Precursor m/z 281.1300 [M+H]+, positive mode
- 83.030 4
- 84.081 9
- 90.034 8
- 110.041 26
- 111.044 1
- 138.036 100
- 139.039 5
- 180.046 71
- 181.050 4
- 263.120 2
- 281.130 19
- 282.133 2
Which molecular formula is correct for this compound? C14H17FN2O3. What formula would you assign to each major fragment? 180.046 C9H7FNO2+; 138.036 C7H5FNO+; 110.041 C6H5FN+. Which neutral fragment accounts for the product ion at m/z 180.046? C5H11NO. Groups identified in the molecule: amide, alcohol, benzene ring, pyrrolidine, aryl fluoride. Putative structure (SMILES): OCC1CCCN1C(=O)c1ccc(NC(C)=O)c(F)c1. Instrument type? Bruker timsTOF Pro 2. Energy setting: 20/40/60 eV combined. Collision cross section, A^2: 166.2.
